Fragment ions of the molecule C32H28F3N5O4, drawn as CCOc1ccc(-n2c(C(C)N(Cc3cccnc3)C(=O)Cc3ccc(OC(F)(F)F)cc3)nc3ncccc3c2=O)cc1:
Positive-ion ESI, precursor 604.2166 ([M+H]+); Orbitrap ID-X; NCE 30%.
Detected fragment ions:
135.092 52
268.108 100
402.192 5
